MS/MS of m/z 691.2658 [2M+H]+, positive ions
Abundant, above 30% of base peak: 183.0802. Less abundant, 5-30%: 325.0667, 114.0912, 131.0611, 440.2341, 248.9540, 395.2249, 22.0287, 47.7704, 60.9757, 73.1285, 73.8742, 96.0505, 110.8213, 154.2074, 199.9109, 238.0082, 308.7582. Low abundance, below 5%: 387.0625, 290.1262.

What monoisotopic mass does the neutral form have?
345.1289
What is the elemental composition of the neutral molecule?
C18H17F2N3O2
Main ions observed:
131.0611 C5H8FN2O+
Annotated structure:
Cc1ccc2c(C(=O)NC(C)c3noc(C(F)F)n3)c(C)ccc2c1
Instrument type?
Bruker timsTOF Pro 2
CE:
60 eV
CCS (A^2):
236.3
